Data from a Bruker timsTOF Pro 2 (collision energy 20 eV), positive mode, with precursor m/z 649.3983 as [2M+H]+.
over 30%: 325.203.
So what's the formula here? C19H24N4O. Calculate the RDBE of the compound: 10.
